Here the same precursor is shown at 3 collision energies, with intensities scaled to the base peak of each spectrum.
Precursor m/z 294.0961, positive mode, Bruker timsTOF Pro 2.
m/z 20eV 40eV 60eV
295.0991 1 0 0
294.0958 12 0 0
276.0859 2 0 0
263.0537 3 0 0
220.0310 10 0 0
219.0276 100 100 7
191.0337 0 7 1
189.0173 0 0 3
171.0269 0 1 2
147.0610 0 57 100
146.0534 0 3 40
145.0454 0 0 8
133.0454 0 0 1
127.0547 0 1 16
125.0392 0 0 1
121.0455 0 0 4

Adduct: [M+H]+
Fragments: 219.0276 C12H8FOS+
Formula: C15H16FNO2S
Smiles: Cc1cc(C(=O)N(C)CCO)sc1-c1ccc(F)cc1
